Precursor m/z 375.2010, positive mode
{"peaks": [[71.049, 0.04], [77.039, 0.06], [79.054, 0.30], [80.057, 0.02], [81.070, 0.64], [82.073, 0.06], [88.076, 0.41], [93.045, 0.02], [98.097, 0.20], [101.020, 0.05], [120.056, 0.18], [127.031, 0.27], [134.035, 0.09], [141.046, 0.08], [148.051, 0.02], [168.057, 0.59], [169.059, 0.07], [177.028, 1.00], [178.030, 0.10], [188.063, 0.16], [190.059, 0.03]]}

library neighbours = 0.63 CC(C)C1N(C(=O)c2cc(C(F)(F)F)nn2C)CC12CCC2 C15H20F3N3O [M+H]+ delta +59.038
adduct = [M+H]+
candidate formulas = C17H25F3N4O2 (+2.0 ppm), C13H32FN4O3PS (+5.5 ppm), C10H22F4N10O (+6.2 ppm), C16H27FN4O5 (-7.5 ppm), C23H23FN4 (+8.1 ppm); 67 CHNOPSFCl formulas within 10 ppm
formula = C17H25F3N4O2
precursor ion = C17H26F3N4O2+
fragments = 188.063 C7H8F2N3O+; 177.028 C6H4F3N2O+; 168.057 C7H7FN3O+; 120.056 C6H6N3+; 98.097 C6H12N+; 88.076 C4H10NO+; 81.070 C6H9+; 79.054 C6H7+
name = N-(4-butanamidocyclohexyl)-N,1-dimethyl-5-(trifluoromethyl)-1H-pyrazole-4-carboxamide
smiles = CCCC(=O)NC1CCC(N(C)C(=O)c2cnn(C)c2C(F)(F)F)CC1
instrument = Bruker timsTOF Pro 2
collision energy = 60 eV
ccs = 186.0
